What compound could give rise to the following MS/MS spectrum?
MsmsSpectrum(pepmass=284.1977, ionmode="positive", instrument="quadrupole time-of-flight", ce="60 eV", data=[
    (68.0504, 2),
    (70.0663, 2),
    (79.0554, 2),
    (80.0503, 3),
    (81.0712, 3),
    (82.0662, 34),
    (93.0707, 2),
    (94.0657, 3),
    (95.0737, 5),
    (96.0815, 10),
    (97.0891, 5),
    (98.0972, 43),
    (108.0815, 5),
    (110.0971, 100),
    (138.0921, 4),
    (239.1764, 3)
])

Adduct [M+H]+ -> M = 284.1977 - 1.0073 = 283.1904 Da
A 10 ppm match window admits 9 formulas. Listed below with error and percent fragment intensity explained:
C14H25N3O3 +2.9 ppm, 96%
C12H22FN7 -5.8 ppm, 93%
C8H26N7O2P +6.6 ppm, 26%
m/z 138.0921 fits C14H25N3O3 (as C8H12NO+) and rules out C12H22FN7.
Taking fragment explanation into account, C14H25N3O3 ranks highest (+2.9 ppm; RDBE 4).
Fragment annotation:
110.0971 C7H12N+, loss of C7H14N2O3
108.0815 C7H10N+, loss of C7H16N2O3
98.0972 C6H12N+, loss of C8H14N2O3
97.0891 C6H11N+, loss of C8H15N2O3
96.0815 C6H10N+, loss of C8H16N2O3
95.0737 C6H9N+, loss of C8H17N2O3
82.0662 C5H8N+, loss of C9H18N2O3
Candidate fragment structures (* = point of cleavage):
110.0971 *CN1CCCCC1(*)C
108.0815 *CN1CCCCC1(*)C
98.0972 *N1CCCCC1(*)C
97.0891 *N1CCCCC1(*)C
ID: CC1(C(N)=O)CCCCN1CC(=O)NC1CCOCC1  FORMULA: C14H25N3O3
